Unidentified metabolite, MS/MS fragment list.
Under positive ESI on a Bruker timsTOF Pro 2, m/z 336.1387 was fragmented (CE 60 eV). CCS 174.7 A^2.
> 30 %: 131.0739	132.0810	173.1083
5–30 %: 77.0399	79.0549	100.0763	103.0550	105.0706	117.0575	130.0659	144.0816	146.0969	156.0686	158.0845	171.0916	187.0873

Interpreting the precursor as [M+H]+ gives M = 336.1387 - 1.0073, i.e. 335.1314 Da.
Against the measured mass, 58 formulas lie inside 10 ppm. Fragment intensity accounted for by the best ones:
C16H19ClFN5 +0.4 ppm, 100%
C16H21N3O3S +3.2 ppm, 100%
C17H14FN7 +5.8 ppm, 100%
Tie-break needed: C16H21N3O3S = C17H14FN7 on fragment coverage. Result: C16H21N3O3S (+3.2 ppm, RDBE 8).
Fragment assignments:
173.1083 C11H13N2+, loss of C5H9NO3S
171.0916 C11H11N2+, loss of C5H11NO3S
158.0845 C10H10N2+, loss of C6H12NO3S
105.0706 C8H9+, loss of C8H13N3O3S
103.0550 C8H7+, loss of C8H15N3O3S
100.0763 C5H10NO+, loss of C11H12N2O2S
77.0399 C6H5+, loss of C10H17N3O3S; phenyl
Conclusion: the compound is CC(=O)NCCCS(=O)(=O)c1nccn1-c1ccc(C)cc1C, formula C16H21N3O3S.
